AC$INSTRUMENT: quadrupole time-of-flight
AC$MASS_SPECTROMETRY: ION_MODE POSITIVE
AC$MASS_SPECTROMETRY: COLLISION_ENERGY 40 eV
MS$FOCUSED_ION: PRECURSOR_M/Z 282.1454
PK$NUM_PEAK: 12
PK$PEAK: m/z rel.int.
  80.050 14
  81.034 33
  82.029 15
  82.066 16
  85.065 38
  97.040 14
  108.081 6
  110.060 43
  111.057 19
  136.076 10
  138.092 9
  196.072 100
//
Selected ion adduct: [M+H]+
Exact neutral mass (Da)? 281.1376
Q: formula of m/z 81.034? C5H5O+
Deduce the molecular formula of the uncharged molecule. C13H19N3O4
Detected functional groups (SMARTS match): amide, methoxy
What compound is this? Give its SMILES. COC(C(=O)N1CC(OCc2nnc(C)o2)C1)C1CC1
